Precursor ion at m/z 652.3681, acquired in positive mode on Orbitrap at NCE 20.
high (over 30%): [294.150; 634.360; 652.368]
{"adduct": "[M+H]+", "neutral_mass": "651.3619", "formula": "C34H53NO11", "fragments": "634.360 C34H52NO10+, 294.150 C19H20NO2+", "rdbe": "9", "class": "Benzenoids / Phenanthrenes and derivatives", "groups": "phenol, alcohol, methoxy, tertiary amine, benzene ring, piperidine", "smiles": "C=CCN1CCC23c4c5ccc(O)c4OC2C(OCCOCCOCCOCCOCCOCCOCCOC)CCC3(O)C1C5", "name": "Naloxegol"}
